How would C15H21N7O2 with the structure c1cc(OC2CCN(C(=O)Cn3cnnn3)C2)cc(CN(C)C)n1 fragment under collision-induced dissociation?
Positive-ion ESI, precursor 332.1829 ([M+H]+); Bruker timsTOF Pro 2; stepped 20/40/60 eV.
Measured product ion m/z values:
# s (> 30 %)
332.183, 304.177, 153.103
# m (5–30 %)
152.083, 108.045, 96.045, 70.065
# w (≤ 5 %)
151.087, 110.061
